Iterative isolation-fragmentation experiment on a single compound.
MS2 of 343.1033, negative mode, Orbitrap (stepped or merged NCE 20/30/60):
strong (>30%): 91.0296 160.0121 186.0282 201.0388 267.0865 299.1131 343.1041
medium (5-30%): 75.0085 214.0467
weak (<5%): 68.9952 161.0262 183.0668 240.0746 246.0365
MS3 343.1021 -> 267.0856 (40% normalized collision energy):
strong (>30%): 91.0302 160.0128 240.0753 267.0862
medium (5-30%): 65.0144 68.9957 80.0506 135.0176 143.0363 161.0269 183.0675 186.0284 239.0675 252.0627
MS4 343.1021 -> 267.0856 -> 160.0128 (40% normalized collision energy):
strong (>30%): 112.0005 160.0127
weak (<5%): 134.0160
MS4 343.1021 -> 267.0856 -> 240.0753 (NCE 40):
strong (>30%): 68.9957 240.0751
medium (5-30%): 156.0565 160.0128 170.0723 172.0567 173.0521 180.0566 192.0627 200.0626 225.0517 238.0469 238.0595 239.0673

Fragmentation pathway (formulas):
C14H14F3N4O3- -(C2H4O3)-> C12H10F3N4- -(CHN)-> C11H9F3N3-
Determine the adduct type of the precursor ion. [M-H]-
Assigned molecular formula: C14H15F3N4O3
Elucidated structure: COCC1(C(=O)O)CCN(c2nccn3nc(C(F)(F)F)cc23)C1
